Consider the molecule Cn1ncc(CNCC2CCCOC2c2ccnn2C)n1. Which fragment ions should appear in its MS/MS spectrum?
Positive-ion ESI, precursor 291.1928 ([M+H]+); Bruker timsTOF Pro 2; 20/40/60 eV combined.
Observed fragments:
low abundance at m/z 69.0449 / 94.0658 / 122.0840 / 149.1081.
less abundant at m/z 95.0611 / 121.0767 / 125.0832 / 291.1928.
abundant at m/z 96.0563 / 167.1187.
